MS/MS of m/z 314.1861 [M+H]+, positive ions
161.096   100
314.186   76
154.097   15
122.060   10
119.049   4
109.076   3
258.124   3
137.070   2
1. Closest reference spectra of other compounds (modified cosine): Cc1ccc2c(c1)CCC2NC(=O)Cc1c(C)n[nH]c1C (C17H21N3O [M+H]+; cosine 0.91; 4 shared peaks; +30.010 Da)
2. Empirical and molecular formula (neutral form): C18H23N3O2
3. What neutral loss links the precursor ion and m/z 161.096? C7H11N3O
4. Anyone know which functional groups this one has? amide; benzene ring; pyrazole
5. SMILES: Cc1n[nH]c(C)c1CC(=O)NC1CC(C)(C)Oc2ccccc21
6. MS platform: Orbitrap ID-X
7. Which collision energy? NCE 20%
